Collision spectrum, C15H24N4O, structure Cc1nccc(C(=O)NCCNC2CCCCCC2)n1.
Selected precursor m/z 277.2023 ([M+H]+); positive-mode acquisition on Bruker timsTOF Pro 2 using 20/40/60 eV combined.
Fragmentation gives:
m/z (Th)	relative abundance %
93.045	23.6
120.057	17.9
121.040	2.1
146.072	2.3
163.099	30.7
164.083	100.0
181.109	9.8
259.192	4.1
277.203	69.9
